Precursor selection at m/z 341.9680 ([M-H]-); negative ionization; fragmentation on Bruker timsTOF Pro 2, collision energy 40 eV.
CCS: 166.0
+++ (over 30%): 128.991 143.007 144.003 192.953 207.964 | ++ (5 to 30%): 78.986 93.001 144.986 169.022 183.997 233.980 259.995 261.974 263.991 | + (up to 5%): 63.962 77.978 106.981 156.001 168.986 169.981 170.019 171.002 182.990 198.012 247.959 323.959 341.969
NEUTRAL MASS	342.9751
PRECURSOR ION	C10H10ClFNO5S2-
FORMULA	C10H11ClFNO5S2
GROUPS	alcohol; sulfonamide; benzene ring; aryl fluoride; aryl chloride
SMILES	C1C(O)C(NS(=O)(=O)c2cc(F)cc(Cl)c2)CS1(=O)=O
